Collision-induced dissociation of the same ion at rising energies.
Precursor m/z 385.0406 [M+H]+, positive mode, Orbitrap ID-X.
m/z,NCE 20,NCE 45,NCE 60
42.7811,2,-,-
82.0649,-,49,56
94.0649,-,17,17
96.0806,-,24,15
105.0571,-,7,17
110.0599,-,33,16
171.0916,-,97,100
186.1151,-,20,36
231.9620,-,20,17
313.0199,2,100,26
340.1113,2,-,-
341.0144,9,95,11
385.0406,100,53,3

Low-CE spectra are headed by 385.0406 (C15H18IN2O2+); high-CE spectra are headed by 171.0916 (C11H11N2+).
1. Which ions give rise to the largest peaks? 341.0144 C13H14IN2O+, 313.0199 C12H14IN2+, 231.9620 C7H7IN+, 186.1151 C12H14N2+, 171.0916 C11H11N2+, 110.0599 C6H8NO+, 105.0571 C7H7N+, 96.0806 C6H10N+
2. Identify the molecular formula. C15H17IN2O2
3. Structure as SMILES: O=C1C(N2CCOCC2)=CCCN1c1ccc(I)cc1
